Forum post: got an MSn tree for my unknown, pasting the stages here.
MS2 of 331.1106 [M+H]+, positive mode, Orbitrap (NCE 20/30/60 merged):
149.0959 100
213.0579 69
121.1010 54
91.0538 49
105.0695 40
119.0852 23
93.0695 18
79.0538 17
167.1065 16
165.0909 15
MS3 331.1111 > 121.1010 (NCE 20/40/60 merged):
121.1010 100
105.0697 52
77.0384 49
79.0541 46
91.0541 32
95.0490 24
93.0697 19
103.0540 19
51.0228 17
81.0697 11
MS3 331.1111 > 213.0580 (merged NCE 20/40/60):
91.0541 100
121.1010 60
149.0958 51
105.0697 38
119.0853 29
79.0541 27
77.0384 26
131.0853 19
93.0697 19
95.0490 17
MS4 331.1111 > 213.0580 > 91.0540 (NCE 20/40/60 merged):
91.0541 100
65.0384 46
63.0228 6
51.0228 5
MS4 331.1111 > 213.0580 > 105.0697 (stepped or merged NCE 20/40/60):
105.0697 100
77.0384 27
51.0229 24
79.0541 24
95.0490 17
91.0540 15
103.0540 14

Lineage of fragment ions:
C17H19N2O3S+ -(C8H6N2O3S)-> C9H13+
C17H19N2O3S+ -(C7H6N2)-> C10H13O3S+ -(C2H4O3S)-> C8H9+
Question: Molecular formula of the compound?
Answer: C17H18N2O3S
Question: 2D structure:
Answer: COc1c(C)cc(S(=O)(=O)n2cnc3ccccc32)c(C)c1C
